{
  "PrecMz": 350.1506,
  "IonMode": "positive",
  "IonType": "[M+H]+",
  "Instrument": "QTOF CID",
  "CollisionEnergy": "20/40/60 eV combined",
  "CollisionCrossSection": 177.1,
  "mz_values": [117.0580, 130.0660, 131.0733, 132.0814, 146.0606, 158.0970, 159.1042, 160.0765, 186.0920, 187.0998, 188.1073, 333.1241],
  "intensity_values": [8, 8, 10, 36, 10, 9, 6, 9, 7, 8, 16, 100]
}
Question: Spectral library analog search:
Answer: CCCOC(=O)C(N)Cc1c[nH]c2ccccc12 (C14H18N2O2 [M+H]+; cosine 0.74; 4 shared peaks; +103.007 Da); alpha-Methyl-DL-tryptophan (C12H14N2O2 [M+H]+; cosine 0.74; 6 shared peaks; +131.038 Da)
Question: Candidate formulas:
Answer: C13H19N9OS (0.0 ppm), C20H19N3O3 (+2.0 ppm), C13H27F3NO2PS (-5.4 ppm); 64 CHNOPSFCl formulas within 10 ppm
Question: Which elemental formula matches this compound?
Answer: C20H19N3O3
Question: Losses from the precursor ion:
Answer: H3N (ammonia) to 333.1241
Question: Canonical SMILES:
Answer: CC(Oc1ccccc1C#N)C(=O)N1CCCc2c(C(N)=O)cccc21
